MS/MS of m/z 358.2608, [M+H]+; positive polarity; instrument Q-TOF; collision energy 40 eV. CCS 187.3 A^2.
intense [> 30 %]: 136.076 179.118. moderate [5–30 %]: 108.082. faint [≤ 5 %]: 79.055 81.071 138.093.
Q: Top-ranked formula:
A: C20H31N5O
Q: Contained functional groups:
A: tertiary amine, piperidine, pyrazole
Q: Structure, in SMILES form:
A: CN(Cc1noc2c1CCCC2)CC1CCCN(C)C1c1ccnn1C
